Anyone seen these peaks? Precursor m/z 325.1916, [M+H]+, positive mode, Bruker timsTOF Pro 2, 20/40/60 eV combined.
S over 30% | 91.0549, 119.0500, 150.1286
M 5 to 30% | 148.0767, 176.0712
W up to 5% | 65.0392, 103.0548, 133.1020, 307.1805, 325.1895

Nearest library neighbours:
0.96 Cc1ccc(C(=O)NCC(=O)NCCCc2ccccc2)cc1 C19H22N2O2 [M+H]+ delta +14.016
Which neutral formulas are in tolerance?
C14H30Cl2N4 (-1.3 ppm), C11H26FN6O2P (+1.3 ppm), C20H24N2O2 (+1.7 ppm), C10H22F2N8O2 (+2.9 ppm), C17H28N2O2S (-8.7 ppm); 27 CHNOPSFCl formulas within 10 ppm
What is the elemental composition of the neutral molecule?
C20H24N2O2
Motif-indicating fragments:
91.0549 = benzyl/tropylium
Q: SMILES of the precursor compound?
Cc1cccc(C(=O)NCC(=O)NC(C)CCc2ccccc2)c1
